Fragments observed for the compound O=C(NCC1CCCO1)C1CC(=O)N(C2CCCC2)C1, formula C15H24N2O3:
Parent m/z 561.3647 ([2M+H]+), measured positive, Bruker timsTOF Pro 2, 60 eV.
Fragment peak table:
m/z	I
85.064	207
98.096	999
102.091	70
166.087	240
184.098	774
213.124	340
281.186	99
CCS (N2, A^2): 244.8
